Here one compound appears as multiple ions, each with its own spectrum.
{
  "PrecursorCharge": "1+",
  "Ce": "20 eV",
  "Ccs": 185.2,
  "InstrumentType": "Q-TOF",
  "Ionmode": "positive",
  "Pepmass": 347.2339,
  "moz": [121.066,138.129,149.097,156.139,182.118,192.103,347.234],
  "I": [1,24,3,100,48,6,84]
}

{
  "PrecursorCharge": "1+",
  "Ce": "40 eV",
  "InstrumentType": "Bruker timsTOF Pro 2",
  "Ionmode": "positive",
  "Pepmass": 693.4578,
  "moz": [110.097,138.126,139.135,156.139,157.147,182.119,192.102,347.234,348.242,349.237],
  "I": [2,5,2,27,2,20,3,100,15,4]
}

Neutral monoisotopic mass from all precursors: 346.2266 from 347.2339 as [M+H]+, 346.2253 from 693.4578 as [2M+H]+.
FORMULA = C20H30N2O3
FRAGMENTS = from the [2M+H]+ precursor, 347.234 C20H31N2O3+; 182.119 C10H16NO2+; 156.139 C9H18NO+; 138.126 C9H16N+
SMILES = CCOc1ccccc1CCNC(=O)N1CCC(C2CCCO2)CC1
